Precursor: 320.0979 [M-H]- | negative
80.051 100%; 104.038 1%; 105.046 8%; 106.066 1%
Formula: C16H17ClFN3O
Fragments: 105.046 C6H5N2-
Rdbe: 9
Groups: amide, aniline nitrogen, benzene ring, pyrrolidine, aryl fluoride, aryl chloride
Smiles: Cc1[nH]ccc1C(=O)NC1CCN(c2ccc(F)c(Cl)c2)C1
Name: N-[1-(3-chloro-4-fluorophenyl)pyrrolidin-3-yl]-2-methyl-1H-pyrrole-3-carboxamide
Instrument: Bruker timsTOF Pro 2
Collision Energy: 60 eV
Ccs: 183.8
